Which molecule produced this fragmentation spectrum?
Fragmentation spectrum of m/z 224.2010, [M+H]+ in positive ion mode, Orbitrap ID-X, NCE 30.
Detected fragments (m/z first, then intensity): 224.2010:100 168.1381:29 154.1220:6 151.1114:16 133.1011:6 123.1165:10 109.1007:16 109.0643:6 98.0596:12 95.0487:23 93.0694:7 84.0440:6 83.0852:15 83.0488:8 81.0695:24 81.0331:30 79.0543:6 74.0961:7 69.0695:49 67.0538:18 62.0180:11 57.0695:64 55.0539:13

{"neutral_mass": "223.1936", "precursor_ion": "C14H26NO+", "fragments": "168.1381 C10H18NO+; 81.0695 C6H9+; 81.0331 C5H5O+; 69.0695 C5H9+; 57.0695 C4H9+", "neutral_losses": "C4H8 (butene) to 168.1381", "diagnostic_ions": "57.0695 = butyl cation", "formula": "C14H25NO", "rdbe": "3", "class": "Fatty Acyls", "np_class": "Fatty acids / Fatty amides", "groups": "amide", "smiles": "O=C(C=CC=CCCCCC)NCC(C)C", "name": "Pellitorine", "reported_from": "Piper longum, Zanthoxylum gilletii, Piper nigrum and 36 more"}
